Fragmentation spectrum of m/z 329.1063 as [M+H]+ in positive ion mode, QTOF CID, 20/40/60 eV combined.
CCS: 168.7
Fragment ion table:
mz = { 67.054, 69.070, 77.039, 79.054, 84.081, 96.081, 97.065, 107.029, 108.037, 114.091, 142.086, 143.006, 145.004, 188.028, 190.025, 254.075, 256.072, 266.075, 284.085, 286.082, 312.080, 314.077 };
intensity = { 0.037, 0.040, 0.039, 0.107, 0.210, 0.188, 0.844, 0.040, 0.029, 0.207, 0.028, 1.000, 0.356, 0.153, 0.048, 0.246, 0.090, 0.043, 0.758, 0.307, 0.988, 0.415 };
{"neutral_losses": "H3N (ammonia) to 312.080, CH3NO (formamide (or NH3 + CO)) to 284.085", "formula": "C15H18ClFN2O3", "groups": "amide, benzene ring, aryl fluoride, aryl chloride", "name": "4-{[2-(2-chloro-6-fluorophenyl)acetamido]methyl}oxane-4-carboxamide", "smiles": "NC(=O)C1(CNC(=O)Cc2c(F)cccc2Cl)CCOCC1"}
